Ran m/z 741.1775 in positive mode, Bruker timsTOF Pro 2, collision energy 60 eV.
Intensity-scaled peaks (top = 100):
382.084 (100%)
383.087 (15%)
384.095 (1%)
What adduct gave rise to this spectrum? [2M+Na]+
Neutral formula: C17H17N3O4S
